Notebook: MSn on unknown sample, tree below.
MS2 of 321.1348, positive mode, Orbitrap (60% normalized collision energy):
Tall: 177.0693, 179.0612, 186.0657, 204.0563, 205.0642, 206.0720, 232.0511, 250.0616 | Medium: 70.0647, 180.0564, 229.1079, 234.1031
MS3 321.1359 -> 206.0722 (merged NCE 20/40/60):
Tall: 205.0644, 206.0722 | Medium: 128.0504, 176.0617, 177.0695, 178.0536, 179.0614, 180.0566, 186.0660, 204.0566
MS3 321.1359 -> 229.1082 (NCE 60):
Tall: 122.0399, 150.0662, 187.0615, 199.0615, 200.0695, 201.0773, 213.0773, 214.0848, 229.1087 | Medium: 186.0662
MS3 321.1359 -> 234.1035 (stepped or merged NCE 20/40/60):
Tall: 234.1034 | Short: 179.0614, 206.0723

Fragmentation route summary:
C15H18FN4O3+ -(C5H9NO2)-> C10H9FN3O+
C15H18FN4O3+ -(C3H5FO2)-> C12H13N4O+
C15H18FN4O3+ -(C3H5NO2)-> C12H13FN3O+
1. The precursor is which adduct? [M+H]+
2. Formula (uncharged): C15H17FN4O3
3. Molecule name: enoxacin
4. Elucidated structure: CCn1cc(C(=O)O)c(=O)c2cc(F)c(N3CCNCC3)nc21
